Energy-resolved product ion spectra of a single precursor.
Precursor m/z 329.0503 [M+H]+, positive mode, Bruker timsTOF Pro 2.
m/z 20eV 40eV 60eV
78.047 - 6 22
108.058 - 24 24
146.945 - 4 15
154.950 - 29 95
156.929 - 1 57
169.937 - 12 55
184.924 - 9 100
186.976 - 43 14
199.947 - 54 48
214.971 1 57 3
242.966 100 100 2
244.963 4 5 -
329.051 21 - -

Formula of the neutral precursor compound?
C13H17BrN2O3
Which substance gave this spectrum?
1-(4-bromo-3,5-dimethoxybenzoyl)piperazine
Structure, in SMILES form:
COc1cc(C(=O)N2CCNCC2)cc(OC)c1Br
